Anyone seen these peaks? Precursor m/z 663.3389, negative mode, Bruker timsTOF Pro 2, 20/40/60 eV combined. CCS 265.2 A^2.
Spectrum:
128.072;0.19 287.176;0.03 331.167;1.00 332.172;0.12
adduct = [2M-H]-
formula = C18H24N2O4
fragments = 331.167 C18H23N2O4-, 128.072 C6H10NO2-
groups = carboxylic acid, amide, benzene ring, piperidine
smiles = CCc1ccccc1C(=O)N(C)CC(=O)N1CCC(C(=O)O)CC1
